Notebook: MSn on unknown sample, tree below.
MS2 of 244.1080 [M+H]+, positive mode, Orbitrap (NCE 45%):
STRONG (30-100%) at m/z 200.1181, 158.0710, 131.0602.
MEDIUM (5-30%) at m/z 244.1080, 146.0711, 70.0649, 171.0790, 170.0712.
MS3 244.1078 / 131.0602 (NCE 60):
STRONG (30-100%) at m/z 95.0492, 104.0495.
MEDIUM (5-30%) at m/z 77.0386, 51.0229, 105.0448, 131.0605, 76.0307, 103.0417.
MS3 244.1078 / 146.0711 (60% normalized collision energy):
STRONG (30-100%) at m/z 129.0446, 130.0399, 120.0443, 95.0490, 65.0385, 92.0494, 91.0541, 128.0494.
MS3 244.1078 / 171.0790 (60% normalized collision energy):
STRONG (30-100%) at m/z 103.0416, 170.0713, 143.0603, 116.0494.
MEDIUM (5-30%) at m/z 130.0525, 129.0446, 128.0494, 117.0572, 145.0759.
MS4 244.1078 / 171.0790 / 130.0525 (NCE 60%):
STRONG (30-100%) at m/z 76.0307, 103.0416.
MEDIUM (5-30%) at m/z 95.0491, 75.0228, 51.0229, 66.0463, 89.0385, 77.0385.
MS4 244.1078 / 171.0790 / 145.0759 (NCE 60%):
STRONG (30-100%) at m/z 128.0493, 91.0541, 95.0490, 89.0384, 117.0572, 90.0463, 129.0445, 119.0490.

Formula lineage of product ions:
C13H14N3O2+, minus C5H7NO2 gives C8H7N2+
C13H14N3O2+, minus C5H6O2 gives C8H8N3+
C13H14N3O2+, minus C3H5O2 gives C10H9N3+, minus C2H3N gives C8H6N2+
C13H14N3O2+, minus C3H5O2 gives C10H9N3+, minus CN gives C9H9N2+
- State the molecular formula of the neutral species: C13H13N3O2
- Report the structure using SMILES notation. O=C(O)C1CCCN1c1ncnc2ccccc12
